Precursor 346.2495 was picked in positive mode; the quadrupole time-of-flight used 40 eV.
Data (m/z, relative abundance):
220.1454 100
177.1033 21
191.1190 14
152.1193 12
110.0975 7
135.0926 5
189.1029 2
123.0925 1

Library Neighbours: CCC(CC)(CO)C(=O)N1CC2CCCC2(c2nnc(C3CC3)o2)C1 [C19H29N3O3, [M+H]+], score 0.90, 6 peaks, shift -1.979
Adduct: [M+H]+
Candidate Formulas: C17H32FN3O3 (-1.6 ppm), C20H31N3O2 (+1.7 ppm), C10H29F2N9O2 (+2.9 ppm), C19H36ClNO2 (-3.6 ppm), C17H32F5N (-9.5 ppm); 15 CHNOPSFCl formulas within 10 ppm
Formula: C20H31N3O2
Fragments: 220.1454 C12H18N3O+, 191.1190 C11H15N2O+, 177.1033 C10H13N2O+
Smiles: CCCC(CCC)C(=O)N1CC2CCCC2(c2nnc(C3CC3)o2)C1
